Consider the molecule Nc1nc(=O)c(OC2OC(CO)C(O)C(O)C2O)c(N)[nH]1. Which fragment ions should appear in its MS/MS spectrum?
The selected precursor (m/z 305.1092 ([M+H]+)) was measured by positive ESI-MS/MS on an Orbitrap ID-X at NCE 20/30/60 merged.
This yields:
m/z 45.0445 intensidad 0.16; m/z 87.0661 intensidad 0.09; m/z 143.0559 intensidad 1.00 C4H7N4O2+; m/z 305.1094 intensidad 0.06 C10H17N4O7+
